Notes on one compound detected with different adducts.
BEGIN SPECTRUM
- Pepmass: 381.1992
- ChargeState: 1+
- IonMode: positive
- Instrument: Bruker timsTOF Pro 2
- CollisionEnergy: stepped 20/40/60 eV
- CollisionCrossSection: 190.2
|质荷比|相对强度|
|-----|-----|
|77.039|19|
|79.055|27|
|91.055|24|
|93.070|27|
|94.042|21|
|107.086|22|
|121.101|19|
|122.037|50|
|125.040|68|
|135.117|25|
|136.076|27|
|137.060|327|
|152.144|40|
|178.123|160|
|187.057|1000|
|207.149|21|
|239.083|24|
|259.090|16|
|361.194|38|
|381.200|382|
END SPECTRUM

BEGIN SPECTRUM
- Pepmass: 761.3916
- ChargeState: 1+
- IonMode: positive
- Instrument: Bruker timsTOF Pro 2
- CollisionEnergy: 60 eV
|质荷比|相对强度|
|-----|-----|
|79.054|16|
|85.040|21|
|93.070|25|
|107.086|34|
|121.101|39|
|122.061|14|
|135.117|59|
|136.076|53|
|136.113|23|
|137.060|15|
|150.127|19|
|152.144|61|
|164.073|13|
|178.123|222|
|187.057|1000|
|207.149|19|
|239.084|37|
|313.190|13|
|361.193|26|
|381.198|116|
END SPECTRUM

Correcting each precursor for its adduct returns 380.1919 from 381.1992 as [M+H]+, 380.1922 from 761.3916 as [2M+H]+.
Question: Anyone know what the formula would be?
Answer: C20H26F2N2O3
Question: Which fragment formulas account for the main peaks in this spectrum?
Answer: from the [M+H]+ precursor, 361.194 C20H26FN2O3+, 187.057 C9H9F2O2+, 152.144 C10H18N+, 125.040 C7H6FO+, 122.037 C7H6O2+
Question: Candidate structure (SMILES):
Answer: COc1ccc(CNC(=O)N2CC3(CC=CC3)C2C(C)C)cc1OC(F)F
